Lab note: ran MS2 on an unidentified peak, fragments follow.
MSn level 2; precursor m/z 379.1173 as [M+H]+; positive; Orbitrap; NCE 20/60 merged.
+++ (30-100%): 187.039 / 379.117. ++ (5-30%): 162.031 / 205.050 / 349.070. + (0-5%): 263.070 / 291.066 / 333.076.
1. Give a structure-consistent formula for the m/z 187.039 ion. C11H7O3+
2. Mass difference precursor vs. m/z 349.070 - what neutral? C2H6
3. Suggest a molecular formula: C22H18O6
4. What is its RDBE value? 14
5. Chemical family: Phenylpropanoids and polyketides > Isoflavonoids
6. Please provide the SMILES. COc1cc2c(cc1-c1coc3c4c(ccc3c1=O)OC(C)(C)C=C4)OCO2
7. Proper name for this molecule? Jamaicin
